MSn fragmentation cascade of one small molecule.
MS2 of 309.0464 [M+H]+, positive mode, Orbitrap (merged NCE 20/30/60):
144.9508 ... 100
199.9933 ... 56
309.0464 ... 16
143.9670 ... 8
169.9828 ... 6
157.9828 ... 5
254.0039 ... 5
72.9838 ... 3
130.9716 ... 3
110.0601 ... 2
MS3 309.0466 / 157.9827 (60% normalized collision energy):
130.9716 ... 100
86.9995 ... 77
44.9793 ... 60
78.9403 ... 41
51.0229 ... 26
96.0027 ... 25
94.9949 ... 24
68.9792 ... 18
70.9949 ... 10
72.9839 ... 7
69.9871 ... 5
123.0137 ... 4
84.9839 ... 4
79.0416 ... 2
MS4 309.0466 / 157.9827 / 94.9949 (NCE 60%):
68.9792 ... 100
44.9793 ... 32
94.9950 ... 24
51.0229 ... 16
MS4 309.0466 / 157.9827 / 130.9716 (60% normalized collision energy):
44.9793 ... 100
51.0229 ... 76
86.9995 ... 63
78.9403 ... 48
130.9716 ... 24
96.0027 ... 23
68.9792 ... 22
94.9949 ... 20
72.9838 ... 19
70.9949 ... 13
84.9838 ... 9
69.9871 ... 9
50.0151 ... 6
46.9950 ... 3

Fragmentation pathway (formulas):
C14H14ClN2O2S+, minus C8H9NO2 gives C6H5ClNS+, minus CH2ClN gives C5H3S+
C14H14ClN2O2S+, minus C8H9NO2 gives C6H5ClNS+, minus CHN gives C5H4ClS+
Neutral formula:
C14H13ClN2O2S
Connectivity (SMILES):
Cc1cc(OC2CN(C(=O)c3ccc(Cl)s3)C2)ccn1
